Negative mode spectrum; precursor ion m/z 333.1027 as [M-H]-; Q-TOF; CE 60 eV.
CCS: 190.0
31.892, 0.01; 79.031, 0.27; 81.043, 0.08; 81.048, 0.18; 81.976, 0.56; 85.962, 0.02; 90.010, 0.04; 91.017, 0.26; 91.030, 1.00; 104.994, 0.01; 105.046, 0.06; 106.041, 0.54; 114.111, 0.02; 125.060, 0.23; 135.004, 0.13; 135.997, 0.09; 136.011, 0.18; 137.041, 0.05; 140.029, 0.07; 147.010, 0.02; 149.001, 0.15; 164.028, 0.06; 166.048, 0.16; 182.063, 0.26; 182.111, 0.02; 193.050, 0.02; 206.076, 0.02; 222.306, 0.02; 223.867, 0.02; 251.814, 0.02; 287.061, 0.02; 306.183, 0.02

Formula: C15H18N4O3S
Fragments: 125.060 C7H9O2-, 81.976 C3NS-, 79.031 C4H3N2-
Groups: carboxylic acid; amide; pyrazole; thiazole
Smiles: Cn1cc(-c2nc(C(=O)NC3(C(=O)O)CCCCC3)cs2)cn1
